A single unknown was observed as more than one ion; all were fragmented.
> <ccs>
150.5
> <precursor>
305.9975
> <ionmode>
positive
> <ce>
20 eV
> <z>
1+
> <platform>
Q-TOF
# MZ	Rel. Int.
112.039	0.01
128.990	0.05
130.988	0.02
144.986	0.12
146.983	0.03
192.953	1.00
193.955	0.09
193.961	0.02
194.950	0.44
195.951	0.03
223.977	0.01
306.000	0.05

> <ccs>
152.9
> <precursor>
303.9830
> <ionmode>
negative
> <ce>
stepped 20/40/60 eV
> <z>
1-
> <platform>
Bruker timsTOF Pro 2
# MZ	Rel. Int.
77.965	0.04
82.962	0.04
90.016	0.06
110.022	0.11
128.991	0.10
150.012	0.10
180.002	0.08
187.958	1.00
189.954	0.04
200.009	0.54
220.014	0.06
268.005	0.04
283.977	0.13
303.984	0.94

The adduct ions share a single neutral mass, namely 304.9902 from 305.9975 as [M+H]+, 304.9903 from 303.9830 as [M-H]-.
Which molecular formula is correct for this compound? C9H8ClF4NO2S. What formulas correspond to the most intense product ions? from the [M+H]+ precursor, 192.953 C6H3ClFO2S+, 128.990 C6H3ClF+. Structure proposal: O=S(=O)(NCCC(F)(F)F)c1c(F)cccc1Cl.
